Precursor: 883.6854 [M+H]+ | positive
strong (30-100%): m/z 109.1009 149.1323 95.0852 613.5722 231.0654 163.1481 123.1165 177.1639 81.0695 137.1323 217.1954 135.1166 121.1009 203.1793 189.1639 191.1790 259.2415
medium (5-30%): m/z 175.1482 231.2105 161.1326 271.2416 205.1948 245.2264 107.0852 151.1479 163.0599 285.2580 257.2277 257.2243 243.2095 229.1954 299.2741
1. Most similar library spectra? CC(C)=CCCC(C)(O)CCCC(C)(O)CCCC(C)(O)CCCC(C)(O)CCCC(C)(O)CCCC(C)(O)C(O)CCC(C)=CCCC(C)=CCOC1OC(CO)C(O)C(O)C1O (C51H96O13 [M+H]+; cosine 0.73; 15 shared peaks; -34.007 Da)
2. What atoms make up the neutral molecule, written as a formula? C51H94O11
3. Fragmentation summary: 217.1954 C16H25+, 177.1639 C13H21+, 149.1323 C11H17+, 137.1323 C10H17+, 135.1166 C10H15+, 123.1165 C9H15+, 109.1009 C8H13+, 81.0695 C6H9+
4. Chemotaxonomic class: Prenol lipids / Polyterpenoids
5. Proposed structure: C(O)C1OC(OCC=C(C)CCC=C(C)CCC=C(C)CCCC(C)(O)CCCC(C)(O)CCCC(C)(O)CCCC(C)(O)CCCC(C)(O)CCC=C(C)C)C(O)C(O)C1O
6. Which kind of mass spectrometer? Orbitrap ID-X
7. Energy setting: 20% (normalized)
